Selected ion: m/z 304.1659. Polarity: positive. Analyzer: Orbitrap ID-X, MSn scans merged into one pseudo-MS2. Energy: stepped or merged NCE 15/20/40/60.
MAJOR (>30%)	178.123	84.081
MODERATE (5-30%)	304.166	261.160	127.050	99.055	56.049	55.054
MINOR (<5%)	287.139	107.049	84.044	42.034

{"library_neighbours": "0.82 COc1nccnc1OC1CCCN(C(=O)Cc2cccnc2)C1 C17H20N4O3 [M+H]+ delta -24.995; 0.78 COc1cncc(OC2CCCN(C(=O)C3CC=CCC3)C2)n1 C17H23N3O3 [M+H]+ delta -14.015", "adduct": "[M+H]+", "candidate_formulas": "C16H21N3O3 (+1.1 ppm), C13H25ClF3NO (+3.1 ppm), C14H26NO4P (-4.4 ppm), C10H22N7O2P (+4.5 ppm); 12 CHNOPSFCl formulas within 5 ppm", "formula": "C16H21N3O3", "fragments": "261.160 C15H21N2O2+; 178.123 C11H16NO+; 84.081 C5H10N+; 56.049 C3H6N+; 55.054 C4H7+", "groups": "amide; phenol; urea; benzene ring; piperidine", "smiles": "NC(=O)NC1(C(=O)N2CCC(c3ccc(O)cc3)CC2)CC1"}
